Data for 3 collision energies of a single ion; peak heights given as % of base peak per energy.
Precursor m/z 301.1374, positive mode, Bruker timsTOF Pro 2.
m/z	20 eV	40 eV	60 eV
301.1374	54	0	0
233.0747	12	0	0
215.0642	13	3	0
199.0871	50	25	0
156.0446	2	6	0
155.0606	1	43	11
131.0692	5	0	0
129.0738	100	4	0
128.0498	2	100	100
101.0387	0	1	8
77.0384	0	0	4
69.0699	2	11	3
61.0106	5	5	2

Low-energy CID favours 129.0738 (C7H13S+), whereas high-energy CID favours 128.0498 (C9H6N+).
{"adduct": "[M+H]+", "formula": "C17H20N2OS", "smiles": "O=C(NCCSC1CCCC1)c1ccc2ccccc2n1"}
